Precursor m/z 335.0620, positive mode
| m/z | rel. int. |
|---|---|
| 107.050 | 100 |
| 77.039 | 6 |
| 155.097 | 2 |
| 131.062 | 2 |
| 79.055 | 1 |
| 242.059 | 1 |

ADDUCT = [M+H]+
FORMULA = C16H15ClN2O2S
FRAGMENTS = 77.039 C6H5+
DIAGNOSTIC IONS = 77.039 = phenyl
GROUPS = sulfone, aniline nitrogen, nitrile, benzene ring, aryl chloride
SMILES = c1(C#N)cccc(Cl)c1NCc1ccc(S(=O)(=O)CC)cc1
INSTRUMENT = Bruker timsTOF Pro 2
COLLISION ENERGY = 40 eV
CCS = 180.6
